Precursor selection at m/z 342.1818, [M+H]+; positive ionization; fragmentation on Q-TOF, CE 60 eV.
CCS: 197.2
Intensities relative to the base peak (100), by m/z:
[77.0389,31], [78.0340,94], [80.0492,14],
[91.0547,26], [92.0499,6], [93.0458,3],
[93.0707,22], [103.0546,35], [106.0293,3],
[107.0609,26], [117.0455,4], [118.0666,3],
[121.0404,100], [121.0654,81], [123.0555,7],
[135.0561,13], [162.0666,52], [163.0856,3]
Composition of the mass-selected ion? C19H24N3O3+. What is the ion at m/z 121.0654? C8H9O+. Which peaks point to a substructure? 91.0547 = benzyl/tropylium; 77.0389 = phenyl. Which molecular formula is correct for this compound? C19H23N3O3. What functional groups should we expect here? amide; benzene ring; pyridine. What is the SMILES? CNC(=O)c1ccc(C(=O)NC(C)c2ccc(OC(C)C)cc2)cn1.
